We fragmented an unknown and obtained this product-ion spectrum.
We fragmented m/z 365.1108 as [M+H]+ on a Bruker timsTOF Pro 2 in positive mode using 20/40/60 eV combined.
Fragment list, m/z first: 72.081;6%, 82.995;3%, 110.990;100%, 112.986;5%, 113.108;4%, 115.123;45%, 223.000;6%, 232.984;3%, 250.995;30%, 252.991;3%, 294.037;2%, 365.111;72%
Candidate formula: C16H20N4O2S2
Which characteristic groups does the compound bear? amide; tertiary amine; piperazine; thiophene; thiazole
Tentative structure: C(=O)(Nc1nc(CC(=O)N2CCN(CC)CC2)cs1)c1cccs1
